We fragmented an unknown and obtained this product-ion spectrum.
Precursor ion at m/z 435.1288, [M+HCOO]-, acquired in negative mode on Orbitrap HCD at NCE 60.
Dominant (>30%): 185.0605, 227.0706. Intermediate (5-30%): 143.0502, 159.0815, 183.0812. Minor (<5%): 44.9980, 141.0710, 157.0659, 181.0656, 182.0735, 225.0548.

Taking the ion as [M+HCOO]-, the neutral mass is 435.1288 - 44.9982 = 390.1306 Da.
At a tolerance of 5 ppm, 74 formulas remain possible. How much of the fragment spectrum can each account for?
C19H17F3N4O2 +0.6 ppm, 100%
C12H17F3N10S -1.2 ppm, 100%
C17H14N10O2 +1.2 ppm, 100%
C20H22O8 -2.2 ppm, 100%
Tied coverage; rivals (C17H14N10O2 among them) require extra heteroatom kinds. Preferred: C20H22O8, -2.2 ppm, RDBE 10.
Assigned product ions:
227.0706 C14H11O3-, loss of C7H12O7
183.0812 C13H11O-, loss of C8H12O9
143.0502 C10H7O-, loss of C11H16O9
Structure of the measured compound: Resveratrol 3-Glucoside, C20H22O8, OCC1OC(Oc2cc(O)cc(C=Cc3ccc(O)cc3)c2)C(O)C(O)C1O.
Compound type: Stilbene glycosides
